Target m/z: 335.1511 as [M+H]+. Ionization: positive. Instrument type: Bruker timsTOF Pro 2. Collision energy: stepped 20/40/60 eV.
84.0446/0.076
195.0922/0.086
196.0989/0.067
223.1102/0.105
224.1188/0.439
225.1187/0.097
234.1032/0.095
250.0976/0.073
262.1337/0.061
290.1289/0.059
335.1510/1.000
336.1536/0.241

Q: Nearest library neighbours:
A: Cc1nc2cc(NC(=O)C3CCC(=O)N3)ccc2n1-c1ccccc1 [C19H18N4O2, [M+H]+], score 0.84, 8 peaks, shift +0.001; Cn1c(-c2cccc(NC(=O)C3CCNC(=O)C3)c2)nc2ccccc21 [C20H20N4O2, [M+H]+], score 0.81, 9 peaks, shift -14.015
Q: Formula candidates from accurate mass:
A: C19H18N4O2 (+2.5 ppm), C14H18F4N4O (+6.4 ppm), C12H23FN6S2 (+8.6 ppm); 57 CHNOPSFCl formulas within 10 ppm
Q: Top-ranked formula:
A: C19H18N4O2
Q: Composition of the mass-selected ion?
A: C19H19N4O2+
Q: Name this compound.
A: (2R)-N-[3-(1-methyl-1H-1,3-benzodiazol-2-yl)phenyl]-5-oxopyrrolidine-2-carboxamide
Q: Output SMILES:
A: Cn1c(-c2cccc(NC(=O)C3CCC(=O)N3)c2)nc2ccccc21
